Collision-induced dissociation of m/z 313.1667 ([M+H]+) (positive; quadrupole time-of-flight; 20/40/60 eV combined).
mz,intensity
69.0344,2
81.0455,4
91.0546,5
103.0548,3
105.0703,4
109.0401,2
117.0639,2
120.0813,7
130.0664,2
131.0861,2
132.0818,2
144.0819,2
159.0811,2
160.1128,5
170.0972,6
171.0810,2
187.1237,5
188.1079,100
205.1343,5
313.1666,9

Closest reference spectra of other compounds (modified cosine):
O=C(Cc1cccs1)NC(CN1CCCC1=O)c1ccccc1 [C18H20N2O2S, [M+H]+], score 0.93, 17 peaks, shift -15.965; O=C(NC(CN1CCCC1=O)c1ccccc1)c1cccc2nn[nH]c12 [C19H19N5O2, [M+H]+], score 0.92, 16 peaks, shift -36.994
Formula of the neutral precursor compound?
C17H20N4O2
Structure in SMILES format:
O=C(Cc1ccn[nH]1)NC(CN1CCCC1=O)c1ccccc1
